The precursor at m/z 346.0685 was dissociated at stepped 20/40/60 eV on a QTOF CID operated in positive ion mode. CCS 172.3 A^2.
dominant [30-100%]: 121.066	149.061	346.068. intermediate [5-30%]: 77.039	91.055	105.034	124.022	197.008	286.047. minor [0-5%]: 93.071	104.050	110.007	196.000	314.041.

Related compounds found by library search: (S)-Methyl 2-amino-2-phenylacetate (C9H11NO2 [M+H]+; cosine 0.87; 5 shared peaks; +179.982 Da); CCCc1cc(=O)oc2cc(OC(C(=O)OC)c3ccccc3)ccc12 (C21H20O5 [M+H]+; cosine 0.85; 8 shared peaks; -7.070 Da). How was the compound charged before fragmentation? [M+H]+. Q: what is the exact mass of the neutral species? 345.0606. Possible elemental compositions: C16H15N3O2S2 (+1.9 ppm), C8H16F4NO7P (+3.4 ppm), C13H17ClN3O4P (-9.6 ppm); 102 CHNOPSFCl formulas within 10 ppm. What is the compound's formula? C16H15N3O2S2. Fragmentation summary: 286.047 C14H12N3S2+, 149.061 C9H9O2+, 121.066 C8H9O+, 105.034 C7H5O+, 93.071 C7H9+, 91.055 C7H7+, 77.039 C6H5+. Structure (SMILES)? COC(=O)C(Sc1nnc(-c2cccs2)n1C)c1ccccc1.
